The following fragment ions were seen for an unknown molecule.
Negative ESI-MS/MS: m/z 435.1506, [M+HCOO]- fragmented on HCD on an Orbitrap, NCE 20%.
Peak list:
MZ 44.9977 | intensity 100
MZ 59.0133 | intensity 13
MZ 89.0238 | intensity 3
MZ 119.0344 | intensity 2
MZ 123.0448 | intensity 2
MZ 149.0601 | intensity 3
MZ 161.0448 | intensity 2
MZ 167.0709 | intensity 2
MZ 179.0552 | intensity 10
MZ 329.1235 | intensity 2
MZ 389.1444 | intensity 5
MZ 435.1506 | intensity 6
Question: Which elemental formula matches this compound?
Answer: C17H26O10
Question: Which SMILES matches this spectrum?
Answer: CC(=O)OC1(C)CCC2(O)C=COC(OC3OC(CO)C(O)C(O)C3O)C21
Question: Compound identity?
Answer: reptoside
Question: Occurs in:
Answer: Ajuga reptans, Ajuga decumbens and others
